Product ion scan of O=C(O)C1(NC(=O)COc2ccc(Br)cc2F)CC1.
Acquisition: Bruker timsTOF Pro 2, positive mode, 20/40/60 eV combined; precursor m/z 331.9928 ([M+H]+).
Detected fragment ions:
mass;Height;ion
69.058;0.03;C4H7N+
94.022;0.04;C6H3F+
96.038;0.16;C6H5F+
97.053;0.89;C5H7NO+
124.033;0.06;C7H5FO+
130.065;0.09;
131.073;0.08;
159.068;0.09;
172.940;0.06;C6H3BrF+
187.063;0.06;C11H9NO2+
202.950;0.14;C7H5BrFO+
207.070;0.04;C11H10FNO2+
237.987;0.05;C10H9BrNO+
285.988;1.00;C11H10BrFNO2+
313.983;0.38;C12H10BrFNO3+
